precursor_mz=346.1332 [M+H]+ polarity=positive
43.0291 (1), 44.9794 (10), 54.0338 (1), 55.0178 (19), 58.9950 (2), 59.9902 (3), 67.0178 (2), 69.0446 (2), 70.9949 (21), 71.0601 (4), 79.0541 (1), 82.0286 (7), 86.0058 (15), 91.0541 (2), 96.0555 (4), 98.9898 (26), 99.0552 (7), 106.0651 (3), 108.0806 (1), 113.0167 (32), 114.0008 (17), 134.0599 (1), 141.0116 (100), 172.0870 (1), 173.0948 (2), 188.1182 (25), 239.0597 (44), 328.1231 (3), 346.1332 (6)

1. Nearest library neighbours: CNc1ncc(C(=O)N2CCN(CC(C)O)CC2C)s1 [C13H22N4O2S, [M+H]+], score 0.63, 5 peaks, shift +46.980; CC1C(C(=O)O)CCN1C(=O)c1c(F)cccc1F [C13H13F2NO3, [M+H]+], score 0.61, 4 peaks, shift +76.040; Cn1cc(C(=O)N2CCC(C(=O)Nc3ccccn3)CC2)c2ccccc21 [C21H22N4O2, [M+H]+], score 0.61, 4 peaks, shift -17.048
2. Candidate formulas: C16H19N5O2S (-0.1 ppm), C17H25Cl2NO2 (-0.9 ppm), C16H16F5N3 (-1.5 ppm), C11H22F2N3O5P (-1.7 ppm), C13H17F2N5O4 (+3.1 ppm); 32 CHNOPSFCl formulas within 5 ppm
3. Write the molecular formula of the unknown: C16H19N5O2S
4. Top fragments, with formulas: 239.0597 C9H11N4O2S+; 141.0116 C5H5N2OS+; 113.0167 C4H5N2S+
5. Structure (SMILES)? CC(CC(=O)Nc1ccccc1C)=NNC(=O)Cc1csc(N)n1
6. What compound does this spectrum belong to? (3E)-3-{2-[(2-amino-1,3-thiazol-4-yl)acetyl]hydrazinylidene}-N-(2-methylphenyl)butanamide
7. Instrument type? Orbitrap ID-X, MSn scans merged into one pseudo-MS2
8. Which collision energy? merged NCE 15/20/40/60
